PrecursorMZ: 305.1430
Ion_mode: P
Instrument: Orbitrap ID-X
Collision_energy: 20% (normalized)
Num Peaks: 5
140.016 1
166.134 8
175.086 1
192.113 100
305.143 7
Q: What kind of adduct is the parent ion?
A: [M+H]+
Q: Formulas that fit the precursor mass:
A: C15H20N4OS (-0.2 ppm), C13H22FN2O3P (+1.7 ppm), C10H23F2N2O4P (-2.1 ppm), C9H23Cl2FN6 (+3.9 ppm), C12H21FN4O2S (-4.0 ppm); 17 CHNOPSFCl formulas within 5 ppm
Q: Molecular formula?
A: C15H20N4OS
Q: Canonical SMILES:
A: Cc1cscc1NC(=O)N1CCCC(c2ccn(C)n2)C1
